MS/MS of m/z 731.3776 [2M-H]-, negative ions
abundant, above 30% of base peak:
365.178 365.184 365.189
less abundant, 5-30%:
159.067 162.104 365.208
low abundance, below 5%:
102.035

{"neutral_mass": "366.1917", "formula": "C18H22N8O", "smiles": "CC(C)c1nnc2n1CC(NC(=O)Cn1nnc(-c3ccccc3)n1)CC2", "instrument": "Bruker timsTOF Pro 2", "collision_energy": "40 eV", "ccs": "270.5"}
